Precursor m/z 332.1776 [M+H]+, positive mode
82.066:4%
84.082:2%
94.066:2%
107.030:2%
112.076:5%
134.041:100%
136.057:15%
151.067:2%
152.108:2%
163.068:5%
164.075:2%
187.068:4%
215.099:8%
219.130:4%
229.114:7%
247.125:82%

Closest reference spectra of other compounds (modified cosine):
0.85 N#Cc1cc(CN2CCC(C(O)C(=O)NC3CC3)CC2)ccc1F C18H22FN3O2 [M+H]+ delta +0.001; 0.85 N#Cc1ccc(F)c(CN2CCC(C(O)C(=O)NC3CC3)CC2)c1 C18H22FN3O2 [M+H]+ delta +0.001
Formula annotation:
C18H22FN3O2
Give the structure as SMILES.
N#Cc1cc(F)ccc1CN1CCC(C(O)C(=O)NC2CC2)CC1
Instrument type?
Bruker timsTOF Pro 2
Which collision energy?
40 eV
CCS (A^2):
175.7
